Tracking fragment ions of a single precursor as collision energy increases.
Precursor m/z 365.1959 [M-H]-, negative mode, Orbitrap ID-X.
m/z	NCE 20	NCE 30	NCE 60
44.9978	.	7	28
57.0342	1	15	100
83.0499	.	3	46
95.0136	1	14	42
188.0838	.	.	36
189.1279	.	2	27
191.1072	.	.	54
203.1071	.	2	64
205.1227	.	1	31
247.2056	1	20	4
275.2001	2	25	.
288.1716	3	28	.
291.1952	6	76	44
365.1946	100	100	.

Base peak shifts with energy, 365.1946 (C20H29O6-) first, then 57.0342 (C3H5O-) at the top of the ramp.
1. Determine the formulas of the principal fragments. 291.1952 C18H27O3-; 288.1716 C18H24O3-; 275.2001 C18H27O2-; 247.2056 C17H27O-; 205.1227 C13H17O2-; 203.1071 C13H15O2-; 191.1072 C12H15O2-; 189.1279 C13H17O-
2. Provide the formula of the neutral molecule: C20H30O6
3. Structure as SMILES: CC1CCC2(C)C(CC(O)C(O)C23CO3)C1(C)CCC1=CC(=O)OC1O
